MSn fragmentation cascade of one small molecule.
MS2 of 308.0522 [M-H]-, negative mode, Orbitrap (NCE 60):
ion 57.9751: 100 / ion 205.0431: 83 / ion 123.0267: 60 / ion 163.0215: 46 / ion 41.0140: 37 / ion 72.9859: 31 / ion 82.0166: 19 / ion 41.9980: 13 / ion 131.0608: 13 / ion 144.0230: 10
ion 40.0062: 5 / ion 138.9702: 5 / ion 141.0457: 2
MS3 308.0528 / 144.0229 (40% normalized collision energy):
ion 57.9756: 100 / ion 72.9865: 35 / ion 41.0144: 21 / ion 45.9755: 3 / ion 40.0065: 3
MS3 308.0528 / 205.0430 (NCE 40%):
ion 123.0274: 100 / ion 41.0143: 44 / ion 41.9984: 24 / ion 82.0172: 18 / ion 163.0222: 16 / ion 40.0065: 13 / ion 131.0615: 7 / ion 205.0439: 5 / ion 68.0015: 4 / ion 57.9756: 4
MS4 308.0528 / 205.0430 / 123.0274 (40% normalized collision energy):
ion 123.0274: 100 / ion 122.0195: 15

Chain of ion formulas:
C13H14N3O2S2-, minus C9H8OS gives C4H6N3OS-
FORMULA: C13H15N3O2S2
SMILES: c1(C)ccc(SCC(=O)Nc2nnc(COC)s2)cc1
